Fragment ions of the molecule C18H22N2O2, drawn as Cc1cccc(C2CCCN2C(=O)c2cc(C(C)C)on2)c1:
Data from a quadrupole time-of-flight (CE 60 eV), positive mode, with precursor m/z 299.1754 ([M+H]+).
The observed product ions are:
strong (>30%): 105.0702 [C8H9+] 115.0547 [C9H7+] 129.0703 [C10H9+] 130.0781 [C10H10+]
medium (5-30%): 77.0387 [C6H5+] 79.0544 [C6H7+] 91.0544 [C7H7+] 103.0546 [C8H7+] 117.0700 [C9H9+] 127.0547 [C10H7+] 128.0625 [C10H8+] 138.0556 [C7H8NO2+] 145.1017 [C11H13+]
weak (<5%): 143.0860 [C11H11+]
CCS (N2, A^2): 169.0
